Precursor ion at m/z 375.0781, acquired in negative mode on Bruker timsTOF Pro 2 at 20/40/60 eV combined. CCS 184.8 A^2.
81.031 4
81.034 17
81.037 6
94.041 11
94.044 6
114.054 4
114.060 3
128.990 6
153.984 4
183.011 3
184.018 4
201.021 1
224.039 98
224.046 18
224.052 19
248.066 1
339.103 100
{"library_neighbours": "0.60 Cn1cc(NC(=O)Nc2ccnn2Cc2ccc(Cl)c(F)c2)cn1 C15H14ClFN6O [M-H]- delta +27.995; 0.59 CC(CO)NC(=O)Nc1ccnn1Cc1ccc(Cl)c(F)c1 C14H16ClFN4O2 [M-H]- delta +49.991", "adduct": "[M+Cl]-", "neutral_mass": "340.1102", "candidate_formulas": "C10H18ClF5N4O (-0.7 ppm), C10H19Cl2FN8 (-2.0 ppm), C15H18ClFN4O2 (-4.5 ppm), C14H12F4N6 (+8.1 ppm), C15H20F4O2S (-9.7 ppm); 82 CHNOPSFCl formulas within 10 ppm", "formula": "C15H18ClFN4O2", "name": "1-{1-[(4-chloro-3-fluorophenyl)methyl]-1H-pyrazol-5-yl}-3-(2-hydroxy-2-methylpropyl)urea", "smiles": "CC(C)(O)CNC(=O)Nc1ccnn1Cc1ccc(Cl)c(F)c1"}
